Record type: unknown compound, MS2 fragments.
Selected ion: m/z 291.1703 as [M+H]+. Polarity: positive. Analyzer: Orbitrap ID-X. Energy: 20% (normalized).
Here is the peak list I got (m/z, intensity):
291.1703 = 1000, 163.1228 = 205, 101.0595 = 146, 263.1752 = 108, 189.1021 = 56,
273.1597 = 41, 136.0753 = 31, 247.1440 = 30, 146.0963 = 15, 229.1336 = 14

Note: [M+H]+ assumed; M = 291.1703 - 1.0073 = 290.1630 Da.
For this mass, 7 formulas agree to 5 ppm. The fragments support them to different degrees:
C16H22N2O3 -0.1 ppm, 100%
C14H24F2N2S +0.7 ppm, 32%
C10H23N6O2P +3.5 ppm, 75%
C13H23FN2O4 -4.0 ppm, 23%
Taking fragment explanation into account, C16H22N2O3 ranks highest (-0.1 ppm; RDBE 7).
Key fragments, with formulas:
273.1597 C16H21N2O2+, loss of water (H2O)
263.1752 C15H23N2O2+, loss of carbon monoxide (CO)
189.1021 C11H13N2O+, loss of C5H10O2
163.1228 C10H15N2+, loss of C6H8O3
101.0595 C5H9O2+, loss of C11H14N2O
Substructure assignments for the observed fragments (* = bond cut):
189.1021 *C(=O)N1CCC(c2ccccn2)CC1
163.1228 *N1CCC(c2ccccn2)CC1
101.0595 *C1OCCOC1C
So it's CC1OCCOC1C(=O)N1CCC(c2ccccn2)CC1, which fits C16H22N2O3.
